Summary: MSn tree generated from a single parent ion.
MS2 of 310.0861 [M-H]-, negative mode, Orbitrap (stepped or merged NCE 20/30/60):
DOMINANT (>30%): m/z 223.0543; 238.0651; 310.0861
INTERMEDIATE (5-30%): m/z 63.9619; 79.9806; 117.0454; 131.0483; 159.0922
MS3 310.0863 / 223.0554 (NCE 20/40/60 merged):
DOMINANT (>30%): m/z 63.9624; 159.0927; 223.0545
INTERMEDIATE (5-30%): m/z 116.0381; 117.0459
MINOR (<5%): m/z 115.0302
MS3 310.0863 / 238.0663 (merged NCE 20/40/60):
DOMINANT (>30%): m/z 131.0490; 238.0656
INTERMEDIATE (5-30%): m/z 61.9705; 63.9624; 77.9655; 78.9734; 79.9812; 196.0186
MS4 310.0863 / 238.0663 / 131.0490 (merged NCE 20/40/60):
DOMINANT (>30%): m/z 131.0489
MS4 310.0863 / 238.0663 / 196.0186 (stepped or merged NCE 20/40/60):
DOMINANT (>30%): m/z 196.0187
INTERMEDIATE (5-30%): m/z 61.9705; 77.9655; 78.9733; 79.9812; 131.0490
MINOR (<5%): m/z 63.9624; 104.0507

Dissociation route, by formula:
C13H16N3O4S-, minus C3H5NO2 gives C10H11N2O2S-
C13H16N3O4S-, minus C3H4O2 gives C10H12N3O2S-, minus C3H6 gives C7H6N3O2S-
Question: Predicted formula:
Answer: C13H17N3O4S
Question: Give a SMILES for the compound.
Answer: CC(NS(=O)(=O)c1ccc2c(cnn2C(C)C)c1)C(=O)O
